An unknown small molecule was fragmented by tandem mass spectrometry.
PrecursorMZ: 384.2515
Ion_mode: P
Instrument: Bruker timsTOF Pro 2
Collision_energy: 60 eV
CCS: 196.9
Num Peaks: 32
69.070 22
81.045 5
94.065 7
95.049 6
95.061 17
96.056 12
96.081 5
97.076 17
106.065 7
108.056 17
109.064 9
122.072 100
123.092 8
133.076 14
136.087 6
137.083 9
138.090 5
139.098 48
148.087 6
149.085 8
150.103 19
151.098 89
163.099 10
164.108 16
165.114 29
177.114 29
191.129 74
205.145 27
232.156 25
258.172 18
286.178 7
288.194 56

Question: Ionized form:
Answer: [M+H]+
Question: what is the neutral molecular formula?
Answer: C20H29N7O
Question: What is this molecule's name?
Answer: N-(3-{1-[2-(dimethylamino)pyrimidin-4-yl]piperidin-3-yl}-1H-pyrazol-4-yl)cyclopentanecarboxamide
Question: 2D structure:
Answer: C1CC(c2n[nH]cc2NC(=O)C2CCCC2)CN(c2ccnc(N(C)C)n2)C1
